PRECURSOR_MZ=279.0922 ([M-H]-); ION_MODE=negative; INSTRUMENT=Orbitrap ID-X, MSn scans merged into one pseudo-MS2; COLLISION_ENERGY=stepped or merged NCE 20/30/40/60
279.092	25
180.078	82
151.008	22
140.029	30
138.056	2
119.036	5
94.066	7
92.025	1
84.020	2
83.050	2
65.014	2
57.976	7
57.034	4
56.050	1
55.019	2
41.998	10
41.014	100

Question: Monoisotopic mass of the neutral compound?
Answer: 280.0994
Question: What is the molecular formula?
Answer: C12H16N4O2S
Question: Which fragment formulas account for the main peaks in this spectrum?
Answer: 151.008 C5H3N4S-; 140.029 C5H6N3S-; 41.014 CHN2-
Question: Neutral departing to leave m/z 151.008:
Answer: C7H12O2
Question: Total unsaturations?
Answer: 7
Question: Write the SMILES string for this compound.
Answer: C12CN(C(=O)Nc3nc(C4CC4)ns3)CCC1(O)C2
